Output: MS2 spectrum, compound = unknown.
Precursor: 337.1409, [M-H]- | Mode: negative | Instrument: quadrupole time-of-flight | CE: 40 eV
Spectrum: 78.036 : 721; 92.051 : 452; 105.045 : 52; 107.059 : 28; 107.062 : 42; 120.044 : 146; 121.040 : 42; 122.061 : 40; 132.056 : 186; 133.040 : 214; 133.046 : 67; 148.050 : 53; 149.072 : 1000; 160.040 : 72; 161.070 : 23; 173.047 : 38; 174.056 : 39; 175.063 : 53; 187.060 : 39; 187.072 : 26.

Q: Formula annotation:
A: C17H18N6O2
Q: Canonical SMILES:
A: Cc1noc(-c2cccnc2NCCC(=O)NCc2ccncc2)n1
